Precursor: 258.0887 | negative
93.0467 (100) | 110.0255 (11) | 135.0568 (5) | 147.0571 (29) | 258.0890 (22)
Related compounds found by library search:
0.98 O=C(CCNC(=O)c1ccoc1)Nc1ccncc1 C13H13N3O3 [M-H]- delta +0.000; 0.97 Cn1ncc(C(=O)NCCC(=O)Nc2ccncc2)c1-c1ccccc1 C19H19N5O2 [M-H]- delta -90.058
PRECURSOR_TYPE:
[M-H]-
Possible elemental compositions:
C13H13N3O3 (+1.1 ppm), C11H18NO4P (-5.3 ppm), C8H19FNO5P (-9.7 ppm); 21 CHNOPSFCl formulas within 10 ppm
Deduce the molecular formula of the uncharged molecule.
C13H13N3O3
Enter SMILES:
O=C(CCNC(=O)c1ccoc1)Nc1cccnc1
MS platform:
Bruker timsTOF Pro 2
Energy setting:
20/40/60 eV combined
Collision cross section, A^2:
159.4
